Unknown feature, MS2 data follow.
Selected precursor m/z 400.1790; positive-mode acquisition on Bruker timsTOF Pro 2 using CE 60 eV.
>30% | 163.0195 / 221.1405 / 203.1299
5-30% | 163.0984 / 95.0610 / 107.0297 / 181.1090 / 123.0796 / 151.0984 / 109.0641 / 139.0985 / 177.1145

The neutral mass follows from [M+H]+ as 400.1790 - 1.0073 = 399.1717 Da.
89 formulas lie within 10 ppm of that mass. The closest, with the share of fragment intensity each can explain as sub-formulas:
C17H23F2N5O4 -0.2 ppm, 100%
C20H22FN5O3 +2.6 ppm, 100%
C18H24F3N5S +3.2 ppm, 100%
Explained-intensity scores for C20H22FN5O3 and C17H23F2N5O4 are indistinguishable; the molecular formula is C20H22FN5O3 (+2.6 ppm, RDBE 12).
With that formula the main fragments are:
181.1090 C8H13N4O+, loss of C12H10FNO2
163.0984 C8H11N4+, loss of C12H12FNO3
163.0195 C9H4FO2+, loss of C11H19N5O
107.0297 C7H4F+, loss of C13H19N5O3
Annotation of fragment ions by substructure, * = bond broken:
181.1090 *C(O)CN(*)c1cc(N(C)C)ncn1
163.0195 *C(=O)c1coc2cc(F)ccc12
Spectrum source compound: CN(C)c1cc(N2CC(O)CC2CNC(=O)c2coc3cc(F)ccc23)ncn1, C20H22FN5O3.
